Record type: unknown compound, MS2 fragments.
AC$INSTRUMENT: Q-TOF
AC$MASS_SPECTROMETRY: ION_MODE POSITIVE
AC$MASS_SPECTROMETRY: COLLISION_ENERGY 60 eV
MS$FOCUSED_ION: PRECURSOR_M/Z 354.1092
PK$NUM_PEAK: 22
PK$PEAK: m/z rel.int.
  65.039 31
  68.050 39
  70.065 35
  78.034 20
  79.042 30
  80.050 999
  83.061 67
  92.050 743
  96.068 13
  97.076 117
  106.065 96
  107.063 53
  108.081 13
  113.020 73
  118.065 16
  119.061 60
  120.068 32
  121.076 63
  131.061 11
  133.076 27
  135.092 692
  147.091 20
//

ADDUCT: [M+H]+
FORMULA: C16H17F2N3O2S
SMILES: O=S(=O)(c1ccc(F)c(F)c1)N1CCN(Cc2ccncc2)CC1
